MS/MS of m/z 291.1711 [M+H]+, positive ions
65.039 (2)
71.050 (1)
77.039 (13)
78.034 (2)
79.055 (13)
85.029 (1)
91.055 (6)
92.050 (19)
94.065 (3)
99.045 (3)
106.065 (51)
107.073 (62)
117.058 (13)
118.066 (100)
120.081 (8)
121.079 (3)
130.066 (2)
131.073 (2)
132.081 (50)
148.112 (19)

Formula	C16H22N2O3
Precursor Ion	C16H23N2O3+
Fragments	148.112 C10H14N+, 132.081 C9H10N+, 120.081 C8H10N+, 118.066 C8H8N+, 107.073 C7H9N+, 106.065 C7H8N+, 92.050 C6H6N+, 77.039 C6H5+
Name	methyl 2-{[2-methyl-1-(3-methylpyridin-2-yl)propyl]carbamoyl}cyclopropane-1-carboxylate
Smiles	c1(C)cccnc1C(NC(=O)C1CC1C(=O)OC)C(C)C
Instrument	Bruker timsTOF Pro 2
Collision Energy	60 eV
